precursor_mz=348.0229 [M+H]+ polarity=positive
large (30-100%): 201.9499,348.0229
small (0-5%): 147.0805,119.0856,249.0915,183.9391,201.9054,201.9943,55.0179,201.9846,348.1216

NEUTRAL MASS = 347.0157
FORMULA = C16H14BrNO3
PRECURSOR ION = C16H15BrNO3+
SMILES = Cc1ccc(C(=O)C(C)OC(=O)c2ccc(Br)cn2)cc1
NAME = 1-(4-methylphenyl)-1-oxopropan-2-yl 5-bromopyridine-2-carboxylate
INSTRUMENT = Orbitrap ID-X
COLLISION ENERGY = 20% (normalized)
